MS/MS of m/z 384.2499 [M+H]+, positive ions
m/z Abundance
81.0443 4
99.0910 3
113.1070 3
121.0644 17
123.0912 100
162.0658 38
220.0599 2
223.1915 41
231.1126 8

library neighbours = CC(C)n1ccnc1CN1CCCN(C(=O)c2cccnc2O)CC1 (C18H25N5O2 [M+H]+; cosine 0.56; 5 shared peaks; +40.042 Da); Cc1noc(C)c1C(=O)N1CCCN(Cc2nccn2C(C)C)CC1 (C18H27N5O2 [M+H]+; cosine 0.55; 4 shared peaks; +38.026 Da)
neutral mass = 383.2434
candidate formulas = C12H33N9O3S (-0.2 ppm), C19H39ClFNOS (+0.3 ppm), C20H29N7O (-1.9 ppm); 18 CHNOPSFCl formulas within 5 ppm
formula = C20H29N7O
precursor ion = C20H30N7O+
smiles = CCCn1cc(CN2CCCN(C(=O)Nc3ccc(C4CC4)nn3)CC2)cn1
instrument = Orbitrap ID-X
collision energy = NCE 30%
